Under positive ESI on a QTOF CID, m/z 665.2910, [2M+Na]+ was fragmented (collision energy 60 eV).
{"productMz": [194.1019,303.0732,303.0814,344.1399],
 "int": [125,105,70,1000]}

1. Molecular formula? C16H23N3O2S
2. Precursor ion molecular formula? C32H46N6NaO4S2+
3. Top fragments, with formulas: 344.1399 C16H23N3NaO2S+
4. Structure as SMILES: O=C1CCC(C(=O)NCCc2nc(C3CCCCC3)cs2)N1
